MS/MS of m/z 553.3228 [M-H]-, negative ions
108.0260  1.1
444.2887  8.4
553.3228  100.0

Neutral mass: 554.3320
Identify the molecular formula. C33H44F2N2O3
Name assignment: Omaveloxolone
Structure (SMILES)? CC1(C)CCC2(NC(=O)C(C)(F)F)CCC3(C)C(C(=O)C=C4C5(C)C=C(C#N)C(=O)C(C)(C)C5CCC43C)C2C1
Instrument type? Orbitrap ID-X
Which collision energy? 20% (normalized)
